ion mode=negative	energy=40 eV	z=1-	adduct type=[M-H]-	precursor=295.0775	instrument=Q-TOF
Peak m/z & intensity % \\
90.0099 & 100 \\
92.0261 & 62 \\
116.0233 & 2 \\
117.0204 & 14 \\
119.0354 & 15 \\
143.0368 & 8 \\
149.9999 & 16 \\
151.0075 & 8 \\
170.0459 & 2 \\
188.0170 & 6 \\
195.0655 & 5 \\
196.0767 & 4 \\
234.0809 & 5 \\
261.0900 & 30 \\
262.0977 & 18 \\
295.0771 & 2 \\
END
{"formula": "C14H12N6S", "smiles": "Cc1ccc2nc(CSc3ncc(C#N)c(N)n3)cn2c1"}
